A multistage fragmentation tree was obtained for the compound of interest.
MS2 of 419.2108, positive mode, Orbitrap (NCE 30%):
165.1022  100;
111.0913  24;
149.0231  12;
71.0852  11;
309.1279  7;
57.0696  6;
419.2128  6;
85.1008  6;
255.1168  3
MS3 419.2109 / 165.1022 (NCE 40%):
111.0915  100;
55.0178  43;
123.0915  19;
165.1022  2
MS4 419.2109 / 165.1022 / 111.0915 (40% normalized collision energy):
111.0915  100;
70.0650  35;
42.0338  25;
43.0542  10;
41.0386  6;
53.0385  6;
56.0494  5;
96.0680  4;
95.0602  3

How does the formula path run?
C21H31N4O3S+, minus C12H18N2O2S gives C9H13N2O+, minus C3H2O gives C6H11N2+
Adduct: [M+H]+
Formula: C21H30N4O3S
Smiles: S(=O)(=O)(c1ccc(C)c(C)c1)N1CCN(C(=O)CCn2nc(C)c(C)c2C)CC1
